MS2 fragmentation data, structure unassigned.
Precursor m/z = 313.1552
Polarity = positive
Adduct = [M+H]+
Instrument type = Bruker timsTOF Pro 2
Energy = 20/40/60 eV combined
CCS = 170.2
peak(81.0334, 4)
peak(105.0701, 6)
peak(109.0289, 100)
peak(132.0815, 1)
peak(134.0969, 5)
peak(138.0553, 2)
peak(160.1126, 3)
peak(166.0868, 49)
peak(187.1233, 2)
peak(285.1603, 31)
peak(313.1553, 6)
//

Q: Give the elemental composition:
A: C18H20N2O3
Q: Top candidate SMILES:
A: Cc1cc(C(=O)N2CCCNC(=O)C2Cc2ccccc2)co1
